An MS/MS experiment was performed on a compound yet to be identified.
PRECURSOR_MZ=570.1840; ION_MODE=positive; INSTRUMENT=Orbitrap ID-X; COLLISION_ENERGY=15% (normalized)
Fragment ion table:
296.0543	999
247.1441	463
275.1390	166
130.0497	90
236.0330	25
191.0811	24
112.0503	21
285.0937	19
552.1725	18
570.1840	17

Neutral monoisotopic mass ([M+H]+): 570.1840 - 1.0073 = 569.1767 Da
Elemental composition C26H27F4N3O7 (-3.1 ppm, RDBE 13), picked from 292 formulas within 5 ppm.
Interpretation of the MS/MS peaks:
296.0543 C11H10F4NO4+, loss of C15H18N2O3
275.1390 C15H19N2O3+, loss of C11H9F4NO4
247.1441 C14H19N2O2+, loss of C12H9F4NO5
130.0497 C5H8NO3+, loss of C21H20F4N2O4
Give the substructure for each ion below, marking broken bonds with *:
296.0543 *NC(CC(=O)O)C(=O)COc1c(F)c(F)cc(F)c1F
275.1390 *C(=O)C(C)NC(=O)C(=O)Nc1ccccc1C(C)(C)C
247.1441 *C(C)NC(=O)C(=O)Nc1ccccc1C(C)(C)C
130.0497 *CC(=O)C(CC(=O)O)N*
Pretty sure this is Emricasan, C26H27F4N3O7, SMILES CC(NC(=O)C(=O)Nc1ccccc1C(C)(C)C)C(=O)NC(CC(=O)O)C(=O)COc1c(F)c(F)cc(F)c1F.
State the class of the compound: Hybrid peptides
